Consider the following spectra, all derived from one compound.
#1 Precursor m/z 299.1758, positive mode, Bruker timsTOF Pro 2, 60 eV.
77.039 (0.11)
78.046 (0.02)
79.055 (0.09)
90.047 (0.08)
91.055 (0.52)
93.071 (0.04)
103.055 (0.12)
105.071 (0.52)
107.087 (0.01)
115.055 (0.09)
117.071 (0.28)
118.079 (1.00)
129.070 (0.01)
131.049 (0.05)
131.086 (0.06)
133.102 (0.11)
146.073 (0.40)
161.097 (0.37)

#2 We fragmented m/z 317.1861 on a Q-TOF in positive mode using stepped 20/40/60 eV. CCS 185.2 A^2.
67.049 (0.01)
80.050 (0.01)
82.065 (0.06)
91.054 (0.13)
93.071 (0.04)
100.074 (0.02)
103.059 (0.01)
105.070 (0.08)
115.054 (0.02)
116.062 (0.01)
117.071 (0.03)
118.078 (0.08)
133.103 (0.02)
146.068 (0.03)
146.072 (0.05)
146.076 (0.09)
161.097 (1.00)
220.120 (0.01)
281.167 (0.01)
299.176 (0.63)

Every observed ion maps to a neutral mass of 316.1791 from 299.1758 as [M+H-H2O]+, 316.1788 from 317.1861 as [M+H]+.
- Write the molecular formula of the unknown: C18H24N2O3
- Assigned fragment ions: from the [M+H-H2O]+ precursor, 161.097 C11H13O+, 146.073 C10H10O+, 118.079 C9H10+, 117.071 C9H9+, 77.039 C6H5+
- Report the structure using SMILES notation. C#CCC(CO)NC(=O)CNC(=O)c1ccc(C(C)(C)C)cc1
